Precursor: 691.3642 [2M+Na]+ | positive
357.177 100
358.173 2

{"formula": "C16H25F3N2O2", "instrument": "Bruker timsTOF Pro 2", "collision_energy": "40 eV", "ccs": "263.7"}
